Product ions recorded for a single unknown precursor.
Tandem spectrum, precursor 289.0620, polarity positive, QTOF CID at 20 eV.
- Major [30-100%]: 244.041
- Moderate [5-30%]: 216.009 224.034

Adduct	[M+H]+
Formula	C12H11F3N2OS
Smiles	CCC(Sc1ccc(C#N)c(C(F)(F)F)c1)C(N)=O
Name	2-{[4-cyano-3-(trifluoromethyl)phenyl]sulfanyl}butanamide
